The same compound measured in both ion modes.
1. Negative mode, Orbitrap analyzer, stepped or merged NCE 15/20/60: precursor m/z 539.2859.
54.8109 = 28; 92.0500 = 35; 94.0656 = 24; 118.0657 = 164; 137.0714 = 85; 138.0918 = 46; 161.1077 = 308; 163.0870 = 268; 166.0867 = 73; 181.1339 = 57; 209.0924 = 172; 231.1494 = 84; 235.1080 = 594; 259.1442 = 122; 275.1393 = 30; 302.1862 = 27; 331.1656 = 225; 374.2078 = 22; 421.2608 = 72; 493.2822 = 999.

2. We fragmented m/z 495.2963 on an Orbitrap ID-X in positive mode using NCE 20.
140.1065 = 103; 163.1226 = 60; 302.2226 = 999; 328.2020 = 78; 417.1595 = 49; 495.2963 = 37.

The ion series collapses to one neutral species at 494.2877 from 539.2859 as [M+HCOO]-, 494.2890 from 495.2963 as [M+H]+.
Q: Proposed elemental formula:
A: C28H38N4O4
Q: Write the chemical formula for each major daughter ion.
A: from the [M+HCOO]- precursor, 493.2822 C28H37N4O4-, 331.1656 C18H23N2O4-, 235.1080 C12H15N2O3-, 163.0870 C9H11N2O-, 161.1077 C10H13N2-
Q: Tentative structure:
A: C1CC(C(C)C(=O)N2CCN(c3ccccc3)CC2)CCN1C(=O)c1[nH]c(C)c(C(=O)OCC)c1C
